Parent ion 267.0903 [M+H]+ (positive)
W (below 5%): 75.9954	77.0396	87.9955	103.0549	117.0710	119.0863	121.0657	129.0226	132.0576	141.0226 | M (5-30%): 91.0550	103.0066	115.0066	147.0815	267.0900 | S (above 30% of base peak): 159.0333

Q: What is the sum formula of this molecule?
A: C13H15ClN2O2
Q: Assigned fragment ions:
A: 159.0333 C6H8ClN2O+; 147.0815 C10H11O+; 141.0226 C6H6ClN2+; 119.0863 C9H11+; 115.0066 C4H4ClN2+; 103.0066 C3H4ClN2+; 91.0550 C7H7+
Q: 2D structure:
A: Cc1cccc(OCC(O)Cn2cc(Cl)cn2)c1
Q: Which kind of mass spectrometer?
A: Bruker timsTOF Pro 2
Q: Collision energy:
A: 20/40/60 eV combined
Q: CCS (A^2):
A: 161.7
